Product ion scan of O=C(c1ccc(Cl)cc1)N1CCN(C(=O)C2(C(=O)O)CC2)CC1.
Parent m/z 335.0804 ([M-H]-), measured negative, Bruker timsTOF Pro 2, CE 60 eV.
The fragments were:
above 30% of base peak: 110.9998 [C6H4Cl-], 83.0500 [C5H7O-]
5-30%: 110.0608 [C6H8NO-]
Ion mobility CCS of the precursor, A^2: 190.9
